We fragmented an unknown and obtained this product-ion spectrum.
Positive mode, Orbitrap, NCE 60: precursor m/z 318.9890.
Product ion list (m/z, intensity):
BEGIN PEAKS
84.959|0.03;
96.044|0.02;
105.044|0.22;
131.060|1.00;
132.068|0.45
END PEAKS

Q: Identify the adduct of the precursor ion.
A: [M+H]+
Q: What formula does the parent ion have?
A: C14H12BrN2S+
Q: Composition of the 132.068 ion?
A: C8H8N2+
Q: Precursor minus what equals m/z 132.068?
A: C6H4BrS
Q: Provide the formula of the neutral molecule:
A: C14H11BrN2S
Q: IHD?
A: 10
Q: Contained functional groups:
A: thioether, benzene ring, pyridine, imidazole, aryl bromide
Q: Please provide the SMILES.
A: Brc1ccc(SCc2cn3ccccc3n2)cc1
Q: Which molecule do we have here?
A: 4-bromophenyl imidazo[1,2-a]pyridin-2-ylmethyl sulfide
